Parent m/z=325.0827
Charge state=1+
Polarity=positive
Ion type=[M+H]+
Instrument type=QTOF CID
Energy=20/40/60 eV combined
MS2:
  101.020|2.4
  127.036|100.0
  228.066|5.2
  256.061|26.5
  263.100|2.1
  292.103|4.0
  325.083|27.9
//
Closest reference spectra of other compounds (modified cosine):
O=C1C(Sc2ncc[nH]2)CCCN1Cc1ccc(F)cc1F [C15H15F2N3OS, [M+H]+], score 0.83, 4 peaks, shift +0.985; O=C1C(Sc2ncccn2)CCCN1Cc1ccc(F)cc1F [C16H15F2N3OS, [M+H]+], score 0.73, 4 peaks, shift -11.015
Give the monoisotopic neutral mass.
324.0744
Q: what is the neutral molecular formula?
C15H14F2N2O2S
Which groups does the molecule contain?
lactam, thioether, benzene ring, aryl fluoride
Best-matching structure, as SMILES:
O=C1C(Sc2ncco2)CCCN1Cc1ccc(F)cc1F
